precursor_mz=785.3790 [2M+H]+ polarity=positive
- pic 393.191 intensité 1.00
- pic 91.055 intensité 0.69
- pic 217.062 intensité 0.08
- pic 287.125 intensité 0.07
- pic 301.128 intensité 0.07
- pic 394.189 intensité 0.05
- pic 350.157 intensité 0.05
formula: C22H24N4O3
fragments: 393.191 C22H25N4O3+; 301.128 C15H17N4O3+; 217.062 C11H9N2O3+; 91.055 C7H7+
diagnostic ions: 91.055 = benzyl/tropylium
smiles: CCn1c(=O)[nH]c2cc(C(=O)N3CCN(Cc4ccccc4)CC3)ccc2c1=O
instrument: Bruker timsTOF Pro 2
collision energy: 60 eV
ccs: 289.8
